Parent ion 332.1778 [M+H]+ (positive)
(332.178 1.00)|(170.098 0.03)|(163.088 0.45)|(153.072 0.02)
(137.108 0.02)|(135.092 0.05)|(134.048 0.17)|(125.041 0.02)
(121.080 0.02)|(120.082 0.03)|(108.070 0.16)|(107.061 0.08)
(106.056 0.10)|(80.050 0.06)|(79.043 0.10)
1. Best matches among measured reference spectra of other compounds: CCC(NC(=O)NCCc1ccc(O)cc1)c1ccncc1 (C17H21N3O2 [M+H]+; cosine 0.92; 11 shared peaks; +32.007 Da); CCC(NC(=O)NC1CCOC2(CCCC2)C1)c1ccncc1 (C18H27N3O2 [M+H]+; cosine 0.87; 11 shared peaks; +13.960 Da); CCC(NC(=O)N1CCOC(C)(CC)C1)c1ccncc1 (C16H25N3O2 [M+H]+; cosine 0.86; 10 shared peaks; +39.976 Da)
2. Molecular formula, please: C18H22FN3O2
3. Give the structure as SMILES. c1cccc(F)c1OCC(C)NC(=O)NC(CC)c1ccncc1
4. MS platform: Bruker timsTOF Pro 2
5. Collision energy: 20/40/60 eV combined
6. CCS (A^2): 181.5
